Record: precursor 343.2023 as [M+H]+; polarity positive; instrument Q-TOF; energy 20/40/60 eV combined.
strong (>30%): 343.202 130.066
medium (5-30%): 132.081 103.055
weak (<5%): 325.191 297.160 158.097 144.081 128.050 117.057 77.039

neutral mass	342.1943
precursor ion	C20H27N2O3+
fragments	132.081 C9H10N+, 130.066 C9H8N+, 103.055 C8H7+, 77.039 C6H5+
diagnostic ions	77.039 = phenyl
formula	C20H26N2O3
rdbe	9
groups	amide; alcohol; benzene ring; indole; piperidine
smiles	CCOC1CC(O)C12CCN(C(=O)Cn1ccc3ccccc31)CC2
